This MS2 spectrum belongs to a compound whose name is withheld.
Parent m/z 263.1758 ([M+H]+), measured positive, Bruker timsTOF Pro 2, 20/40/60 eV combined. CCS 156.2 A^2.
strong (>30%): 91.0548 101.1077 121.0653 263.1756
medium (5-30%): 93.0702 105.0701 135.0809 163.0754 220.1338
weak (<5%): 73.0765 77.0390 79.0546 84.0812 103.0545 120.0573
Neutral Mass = 262.1681
Precursor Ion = C15H23N2O2+
Fragments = 220.1338 C13H18NO2+, 163.0754 C10H11O2+, 135.0809 C9H11O+, 121.0653 C8H9O+, 105.0701 C8H9+, 101.1077 C5H13N2+, 93.0702 C7H9+, 91.0548 C7H7+
Diagnostic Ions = 91.0548 = benzyl/tropylium, 77.0390 = phenyl
Formula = C15H22N2O2
Rdbe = 6
Groups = amide; methoxy; secondary amine; benzene ring
Smiles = COc1ccccc1CCC(=O)N1CCCNCC1
